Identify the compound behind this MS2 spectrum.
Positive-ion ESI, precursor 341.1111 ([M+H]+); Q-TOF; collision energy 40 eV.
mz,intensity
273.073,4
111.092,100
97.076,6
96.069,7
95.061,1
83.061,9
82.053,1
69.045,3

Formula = C14H20N4O2S2
Smiles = CCN1CCN(S(=O)(=O)c2ccc(C)s2)CC1c1ncc[nH]1
Name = 1-ethyl-2-(1H-imidazol-2-yl)-4-[(5-methylthiophen-2-yl)sulfonyl]piperazine
